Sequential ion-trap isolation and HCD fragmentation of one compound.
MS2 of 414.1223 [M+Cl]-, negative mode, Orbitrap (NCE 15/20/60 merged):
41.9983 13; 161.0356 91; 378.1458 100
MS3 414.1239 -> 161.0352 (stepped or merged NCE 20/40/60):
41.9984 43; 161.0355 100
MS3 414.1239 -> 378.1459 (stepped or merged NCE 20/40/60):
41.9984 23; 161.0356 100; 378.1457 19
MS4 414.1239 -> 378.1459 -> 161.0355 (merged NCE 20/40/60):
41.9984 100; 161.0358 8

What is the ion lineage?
C21H21ClN3O4- -(C13H16ClNO2)-> C8H5N2O2-
C21H21ClN3O4- -(ClH)-> C21H20N3O4- -(C13H15NO2)-> C8H5N2O2-
formula: C21H21N3O4
smiles: COc1cccc(C2(NC(=O)CCn3c(=O)[nH]c(=O)c4ccccc43)CC2)c1
